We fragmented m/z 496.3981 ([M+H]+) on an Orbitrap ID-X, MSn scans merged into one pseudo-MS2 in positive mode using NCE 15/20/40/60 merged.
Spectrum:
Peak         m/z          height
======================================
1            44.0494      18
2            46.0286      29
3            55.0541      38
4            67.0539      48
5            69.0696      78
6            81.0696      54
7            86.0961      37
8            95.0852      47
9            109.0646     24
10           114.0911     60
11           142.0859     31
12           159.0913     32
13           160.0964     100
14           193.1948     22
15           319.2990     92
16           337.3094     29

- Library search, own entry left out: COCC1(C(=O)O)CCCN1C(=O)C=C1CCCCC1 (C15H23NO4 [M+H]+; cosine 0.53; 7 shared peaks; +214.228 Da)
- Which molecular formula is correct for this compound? C29H53NO5
- Tentative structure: CCCCCCCCCCCC(CC1OC(=O)C1CCCCCC)OC(=O)C(CC(C)C)NC=O
- Title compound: orlistat
